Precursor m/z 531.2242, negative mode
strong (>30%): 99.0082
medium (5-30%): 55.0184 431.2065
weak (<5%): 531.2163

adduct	[M-H]-
candidate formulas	C19H38FN4O10P (+1.0 ppm), C28H36O10 (+1.2 ppm), C30H36N4OS2 (-3.0 ppm); 180 CHNOPSFCl formulas within 5 ppm
formula	C28H36O10
fragments	431.2065 C24H31O7-; 99.0082 C4H3O3-; 55.0184 C3H3O-
class	Terpene lactones
name	Dehydroandrographolide succinate
smiles	C=C1CCC2C(C)(COC(=O)CCC(=O)O)C(OC(=O)CCC(=O)O)CCC2(C)C1C=CC1=CCOC1=O
instrument	Orbitrap ID-X
collision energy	merged NCE 20/30/60
